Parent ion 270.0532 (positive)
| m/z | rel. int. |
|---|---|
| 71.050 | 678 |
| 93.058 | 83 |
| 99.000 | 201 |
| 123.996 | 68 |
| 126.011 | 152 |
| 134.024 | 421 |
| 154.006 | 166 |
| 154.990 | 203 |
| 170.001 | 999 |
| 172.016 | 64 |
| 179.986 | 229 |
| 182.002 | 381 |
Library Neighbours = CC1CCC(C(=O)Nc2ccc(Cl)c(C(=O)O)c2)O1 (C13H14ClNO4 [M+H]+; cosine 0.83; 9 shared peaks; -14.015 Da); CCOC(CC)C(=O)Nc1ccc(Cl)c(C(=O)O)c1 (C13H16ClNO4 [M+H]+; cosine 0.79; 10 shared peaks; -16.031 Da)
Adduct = [M+H]+
Formula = C12H12ClNO4
Fragments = 170.001 C7H5ClNO2+, 134.024 C7H4NO2+, 71.050 C4H7O+
Rdbe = 7
Smiles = O=C(O)c1cc(NC(=O)C2CCCO2)ccc1Cl
Name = 2-chloro-5-[(2S)-oxolane-2-amido]benzoic acid
Instrument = Bruker timsTOF Pro 2
Collision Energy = 40 eV
Ccs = 161.8
